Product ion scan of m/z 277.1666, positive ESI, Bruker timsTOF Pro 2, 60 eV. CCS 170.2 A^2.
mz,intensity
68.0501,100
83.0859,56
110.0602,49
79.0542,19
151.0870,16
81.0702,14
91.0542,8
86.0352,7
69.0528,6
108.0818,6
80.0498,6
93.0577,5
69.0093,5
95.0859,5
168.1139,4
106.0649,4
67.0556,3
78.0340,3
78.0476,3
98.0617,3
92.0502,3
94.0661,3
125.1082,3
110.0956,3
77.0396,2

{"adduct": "[M+H]+", "formula": "C14H20N4O2", "smiles": "Cc1noc(C)c1CNc1nnc(C2CCCCC2)o1"}
